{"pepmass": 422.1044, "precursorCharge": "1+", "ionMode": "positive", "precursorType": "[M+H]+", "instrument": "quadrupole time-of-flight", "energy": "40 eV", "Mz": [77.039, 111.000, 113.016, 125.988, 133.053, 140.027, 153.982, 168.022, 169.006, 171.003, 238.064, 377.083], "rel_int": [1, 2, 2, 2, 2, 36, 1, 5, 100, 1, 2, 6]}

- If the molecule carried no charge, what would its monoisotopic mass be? 421.0960
- Chemical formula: C20H21Cl2N3O3
- 2D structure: COc1ccc(Cl)cc1C(=O)N1CCN(C(C(N)=O)c2ccc(Cl)cc2)CC1
